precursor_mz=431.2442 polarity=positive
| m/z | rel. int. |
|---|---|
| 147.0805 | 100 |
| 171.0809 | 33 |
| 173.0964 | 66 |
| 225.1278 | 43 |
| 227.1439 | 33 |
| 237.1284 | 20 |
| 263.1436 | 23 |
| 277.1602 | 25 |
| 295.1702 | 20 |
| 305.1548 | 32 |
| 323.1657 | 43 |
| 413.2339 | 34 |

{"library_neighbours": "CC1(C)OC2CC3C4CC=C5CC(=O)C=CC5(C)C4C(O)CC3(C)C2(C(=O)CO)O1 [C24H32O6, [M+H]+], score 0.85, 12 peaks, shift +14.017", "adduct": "[M+H]+", "candidate_formulas": "C18H40ClN2O5P (+1.4 ppm), C25H34O6 (+3.2 ppm), C23H36F2O3S (+3.7 ppm); 53 CHNOPSFCl formulas within 5 ppm", "formula": "C25H34O6", "fragments": "413.2339 C25H33O5+, 323.1657 C21H23O3+, 225.1278 C16H17O+, 173.0964 C12H13O+, 147.0805 C10H11O+", "class": "Lipids and lipid-like molecules > Steroids and steroid derivatives > Hydroxysteroids", "smiles": "CCCC1OC2CC3C4CCC5=CC(=O)C=CC5(C)C4C(O)CC3(C)C2(C(=O)CO)O1", "name": "budesonide", "instrument": "Orbitrap ID-X", "collision_energy": "NCE 20"}
